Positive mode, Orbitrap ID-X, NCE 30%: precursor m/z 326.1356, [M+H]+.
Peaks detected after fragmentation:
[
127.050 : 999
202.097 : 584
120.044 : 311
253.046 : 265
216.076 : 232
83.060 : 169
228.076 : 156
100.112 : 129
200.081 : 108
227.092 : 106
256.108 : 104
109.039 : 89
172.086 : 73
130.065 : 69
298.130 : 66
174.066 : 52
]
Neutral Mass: 325.1287
Precursor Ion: C15H16N7O2+
Fragments: 216.076 C11H10N3O2+; 202.097 C11H12N3O+; 120.044 C7H6NO+
Formula: C15H15N7O2
Rdbe: 12
Groups: amide, ketone, benzene ring, imidazole
Smiles: Cn1ccnc1C(=O)c1ccc(NC(=O)CCn2cnnn2)cc1
